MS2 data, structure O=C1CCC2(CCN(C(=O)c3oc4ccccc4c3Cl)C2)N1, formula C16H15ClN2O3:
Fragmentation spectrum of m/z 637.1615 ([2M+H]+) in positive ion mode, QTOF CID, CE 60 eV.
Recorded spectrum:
113.0718;24
124.0767;37
167.0816;24
178.9903;999
196.0161;22
260.0472;72
319.0845;568
